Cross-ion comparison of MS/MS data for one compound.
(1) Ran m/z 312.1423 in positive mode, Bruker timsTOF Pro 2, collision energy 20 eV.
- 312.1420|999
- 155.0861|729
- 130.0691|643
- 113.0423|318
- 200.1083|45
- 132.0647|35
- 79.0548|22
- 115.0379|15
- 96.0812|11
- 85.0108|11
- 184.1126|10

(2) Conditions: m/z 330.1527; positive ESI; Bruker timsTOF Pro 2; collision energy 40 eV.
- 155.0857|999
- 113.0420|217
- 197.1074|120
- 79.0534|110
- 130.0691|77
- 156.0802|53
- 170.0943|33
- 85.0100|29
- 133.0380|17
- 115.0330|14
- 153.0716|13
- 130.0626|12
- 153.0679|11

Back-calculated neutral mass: 329.1456 from 312.1423 as [M+H-H2O]+, 329.1454 from 330.1527 as [M+H]+.
formula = C19H23NO2S
fragments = from the [M+H-H2O]+ precursor, 200.1083 C13H14NO+, 155.0861 C12H11+, 130.0691 C6H12NS+, 113.0423 C6H9S+
smiles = CC(C(=O)NCC1(O)CCSCC1)c1ccc2ccccc2c1
